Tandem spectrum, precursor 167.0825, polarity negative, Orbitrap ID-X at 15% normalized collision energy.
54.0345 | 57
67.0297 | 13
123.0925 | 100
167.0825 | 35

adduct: [M-H]-
neutral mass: 168.0899
formula: C8H12N2O2
fragments: 123.0925 C7H11N2-; 67.0297 C3H3N2-
smiles: CC(C)c1cc(C(=O)O)n(C)n1
